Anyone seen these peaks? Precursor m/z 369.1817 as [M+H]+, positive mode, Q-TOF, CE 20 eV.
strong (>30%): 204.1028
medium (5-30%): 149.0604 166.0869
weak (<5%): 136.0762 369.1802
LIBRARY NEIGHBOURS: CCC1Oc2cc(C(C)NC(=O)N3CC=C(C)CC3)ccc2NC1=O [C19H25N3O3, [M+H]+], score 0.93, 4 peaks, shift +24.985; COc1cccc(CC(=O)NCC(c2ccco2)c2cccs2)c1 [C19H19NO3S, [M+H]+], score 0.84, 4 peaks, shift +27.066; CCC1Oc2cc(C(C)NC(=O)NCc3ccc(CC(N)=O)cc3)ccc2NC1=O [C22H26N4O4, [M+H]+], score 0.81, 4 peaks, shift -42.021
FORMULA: C21H24N2O4
PRECURSOR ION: C21H25N2O4+
FRAGMENTS: 204.1028 C12H14NO2+, 166.0869 C9H12NO2+, 149.0604 C9H9O2+
SMILES: CCOc1ccccc1C(=O)NC(C)c1ccc2c(c1)OC(CC)C(=O)N2
